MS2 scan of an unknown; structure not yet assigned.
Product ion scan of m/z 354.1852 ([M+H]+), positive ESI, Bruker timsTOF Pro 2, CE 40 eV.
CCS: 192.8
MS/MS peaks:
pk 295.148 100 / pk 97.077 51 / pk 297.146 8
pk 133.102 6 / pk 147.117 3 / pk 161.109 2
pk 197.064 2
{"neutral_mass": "353.1773", "precursor_ion": "C17H28N3O3S+", "fragments": "295.148 C15H23N2O2S+; 133.102 C10H13+; 97.077 C5H9N2+", "formula": "C17H27N3O3S", "rdbe": "6", "groups": "amide, tertiary amine, sulfonamide, benzene ring, piperazine", "smiles": "CCC(C)c1ccc(S(=O)(=O)N2CCN(CCC(N)=O)CC2)cc1"}
